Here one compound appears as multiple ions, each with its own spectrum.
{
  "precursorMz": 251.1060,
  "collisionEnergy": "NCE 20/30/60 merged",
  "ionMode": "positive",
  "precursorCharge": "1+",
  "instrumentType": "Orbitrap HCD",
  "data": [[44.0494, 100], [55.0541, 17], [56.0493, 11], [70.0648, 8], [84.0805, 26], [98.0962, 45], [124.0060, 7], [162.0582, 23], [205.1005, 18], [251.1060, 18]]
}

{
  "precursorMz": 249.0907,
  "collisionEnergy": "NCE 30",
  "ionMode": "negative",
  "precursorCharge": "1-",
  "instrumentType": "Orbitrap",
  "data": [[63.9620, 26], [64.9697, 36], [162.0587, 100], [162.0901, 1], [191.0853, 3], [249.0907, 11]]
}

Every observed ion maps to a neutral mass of 250.0987 from 251.1060 as [M+H]+, 250.0980 from 249.0907 as [M-H]-.
formula	C9H18N2O4S
fragments	from the [M-H]- precursor, 191.0853 C7H15N2O2S-, 162.0587 C6H12NO2S-, 64.9697 HO2S-, 63.9620 O2S-
smiles	CC1CCCCN1S(=O)(=O)N(C)CC(=O)O
